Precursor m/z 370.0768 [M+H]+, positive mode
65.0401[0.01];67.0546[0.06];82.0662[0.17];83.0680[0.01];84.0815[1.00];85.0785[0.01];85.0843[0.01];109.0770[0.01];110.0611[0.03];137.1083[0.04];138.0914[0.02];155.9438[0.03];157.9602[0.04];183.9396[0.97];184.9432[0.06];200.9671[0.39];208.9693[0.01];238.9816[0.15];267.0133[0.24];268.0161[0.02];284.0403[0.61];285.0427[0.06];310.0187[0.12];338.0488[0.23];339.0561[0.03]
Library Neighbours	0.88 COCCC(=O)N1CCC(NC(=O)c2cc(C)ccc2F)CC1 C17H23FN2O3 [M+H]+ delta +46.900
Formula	C15H20BrN3O3
Groups	amide, methoxy, pyridine, piperidine, aryl bromide
Smiles	COCCC(=O)N1CCC(NC(=O)c2ccncc2Br)CC1
Instrument	Bruker timsTOF Pro 2
Collision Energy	40 eV
Ccs	176.0
